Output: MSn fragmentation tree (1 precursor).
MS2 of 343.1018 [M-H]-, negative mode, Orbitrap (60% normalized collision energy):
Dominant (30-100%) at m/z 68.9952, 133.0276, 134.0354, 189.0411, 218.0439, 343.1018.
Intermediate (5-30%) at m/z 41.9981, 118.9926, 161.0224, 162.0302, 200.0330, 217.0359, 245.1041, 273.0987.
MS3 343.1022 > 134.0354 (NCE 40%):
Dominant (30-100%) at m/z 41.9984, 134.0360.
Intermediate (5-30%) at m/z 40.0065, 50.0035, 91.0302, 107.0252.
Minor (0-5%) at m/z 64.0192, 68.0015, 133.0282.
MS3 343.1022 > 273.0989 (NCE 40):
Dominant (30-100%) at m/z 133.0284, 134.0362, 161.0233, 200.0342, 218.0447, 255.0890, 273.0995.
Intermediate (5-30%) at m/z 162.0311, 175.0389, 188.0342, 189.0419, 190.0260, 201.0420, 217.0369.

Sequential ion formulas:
C14H14F3N4O3- -(C8H10F3NO2)-> C6H4N3O-
C14H14F3N4O3- -(CHF3)-> C13H13N4O3-
1. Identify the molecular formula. C14H15F3N4O3
2. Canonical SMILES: CC1(C)CN(C(=O)c2cnc3[nH]c(=O)[nH]c3c2)CC(C(F)(F)F)O1
